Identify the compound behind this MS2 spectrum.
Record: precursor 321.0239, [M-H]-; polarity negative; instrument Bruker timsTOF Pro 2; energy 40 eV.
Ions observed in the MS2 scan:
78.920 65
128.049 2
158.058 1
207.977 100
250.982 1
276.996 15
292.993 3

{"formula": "C14H15BrN2O2", "groups": "amide; alcohol; benzene ring; indole; aryl bromide", "smiles": "Cc1ccc(Br)c2[nH]c(C(=O)NC3CCC3O)cc12"}
